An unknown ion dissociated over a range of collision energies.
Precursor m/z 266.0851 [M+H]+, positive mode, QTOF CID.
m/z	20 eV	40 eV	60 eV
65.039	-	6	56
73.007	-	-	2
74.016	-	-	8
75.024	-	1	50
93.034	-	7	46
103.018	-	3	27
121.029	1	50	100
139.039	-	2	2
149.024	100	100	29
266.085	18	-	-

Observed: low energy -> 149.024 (C8H5O3+) base peak; high energy -> 121.029 (C7H5O2+) base peak.
- What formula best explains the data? C13H15NO3S
- SMILES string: O=C(O)c1ccc(C(=O)N2CCCSCC2)cc1
